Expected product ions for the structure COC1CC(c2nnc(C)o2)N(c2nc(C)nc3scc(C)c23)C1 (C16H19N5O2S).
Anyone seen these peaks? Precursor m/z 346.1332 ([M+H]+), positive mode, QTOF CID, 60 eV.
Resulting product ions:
strong (>30%): 163.0332 192.0599 204.0600 230.0757
medium (5-30%): 136.0221 151.0332 206.0390
